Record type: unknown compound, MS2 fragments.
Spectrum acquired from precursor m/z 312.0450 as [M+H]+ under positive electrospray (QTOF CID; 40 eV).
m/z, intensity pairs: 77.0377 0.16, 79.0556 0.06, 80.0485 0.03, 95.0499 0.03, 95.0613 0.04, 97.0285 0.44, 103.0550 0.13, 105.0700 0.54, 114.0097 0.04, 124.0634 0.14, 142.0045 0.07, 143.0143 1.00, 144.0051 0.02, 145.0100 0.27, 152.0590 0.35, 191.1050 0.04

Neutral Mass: 311.0383
Diagnostic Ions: 77.0377 = phenyl
Formula: C14H14ClNO3S
Rdbe: 8
Smiles: Cc1ccc(C)c(S(=O)(=O)Nc2cc(Cl)ccc2O)c1
